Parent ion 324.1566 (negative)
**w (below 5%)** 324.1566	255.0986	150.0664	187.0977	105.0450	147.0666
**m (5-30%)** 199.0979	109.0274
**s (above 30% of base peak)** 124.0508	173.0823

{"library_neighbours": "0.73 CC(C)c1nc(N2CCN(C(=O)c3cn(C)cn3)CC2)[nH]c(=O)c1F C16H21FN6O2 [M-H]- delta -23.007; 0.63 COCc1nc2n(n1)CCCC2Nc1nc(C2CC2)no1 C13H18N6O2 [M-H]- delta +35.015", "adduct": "[M-H]-", "neutral_mass": "325.1651", "formula": "C16H19N7O", "groups": "methoxy; piperazine; pyrimidine", "smiles": "COc1cc(N2CCN(c3ncnc4cc(C)[nH]c34)CC2)ncn1", "instrument": "Orbitrap ID-X", "collision_energy": "NCE 45"}
